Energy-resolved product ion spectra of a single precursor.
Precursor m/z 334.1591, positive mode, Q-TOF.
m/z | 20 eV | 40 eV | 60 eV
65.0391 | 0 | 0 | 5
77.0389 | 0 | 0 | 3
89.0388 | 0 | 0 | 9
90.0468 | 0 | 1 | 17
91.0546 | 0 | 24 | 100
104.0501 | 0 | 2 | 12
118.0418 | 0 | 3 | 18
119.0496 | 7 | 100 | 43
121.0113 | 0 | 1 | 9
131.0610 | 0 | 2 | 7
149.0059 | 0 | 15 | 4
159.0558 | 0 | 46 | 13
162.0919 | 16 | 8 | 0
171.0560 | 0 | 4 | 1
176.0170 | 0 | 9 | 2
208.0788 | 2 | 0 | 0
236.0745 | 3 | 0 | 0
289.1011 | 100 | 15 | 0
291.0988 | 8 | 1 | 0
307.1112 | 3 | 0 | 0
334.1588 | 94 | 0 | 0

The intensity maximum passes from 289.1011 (C15H17N2O2S+) at low energy to 91.0546 (C7H7+) at high energy.
{"adduct": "[M+H]+", "fragments": "289.1011 C15H17N2O2S+; 162.0919 C10H12NO+; 149.0059 C8H5OS+; 119.0496 C8H7O+; 104.0501 C7H6N+; 91.0546 C7H7+; 90.0468 C7H6+", "formula": "C17H23N3O2S", "smiles": "CN(C)C(=O)c1cccc(CSCc2nc(C(C)(C)C)no2)c1", "name": "3-({[(3-tert-butyl-1,2,4-oxadiazol-5-yl)methyl]sulfanyl}methyl)-N,N-dimethylbenzamide"}
